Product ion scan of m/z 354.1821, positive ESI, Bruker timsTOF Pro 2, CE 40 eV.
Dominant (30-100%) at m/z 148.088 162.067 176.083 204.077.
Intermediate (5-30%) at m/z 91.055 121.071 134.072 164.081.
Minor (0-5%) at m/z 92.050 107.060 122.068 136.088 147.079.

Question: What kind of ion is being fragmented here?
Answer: [M+H]+
Question: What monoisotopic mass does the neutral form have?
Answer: 353.1739
Question: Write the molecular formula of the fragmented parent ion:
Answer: C20H24N3O3+
Question: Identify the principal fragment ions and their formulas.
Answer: 204.077 C10H10N3O2+; 176.083 C9H10N3O+; 148.088 C8H10N3+
Question: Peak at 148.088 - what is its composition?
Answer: C8H10N3+
Question: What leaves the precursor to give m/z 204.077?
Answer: C10H14O
Question: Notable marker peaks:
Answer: 91.055 = benzyl/tropylium
Question: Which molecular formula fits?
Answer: C20H23N3O3
Question: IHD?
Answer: 11
Question: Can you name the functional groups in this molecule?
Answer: amide; lactam; benzene ring; pyridine
Question: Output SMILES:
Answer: N1C(=O)CN(C(=O)COc2ccccc2C(C)CC)c2nccc(C)c21
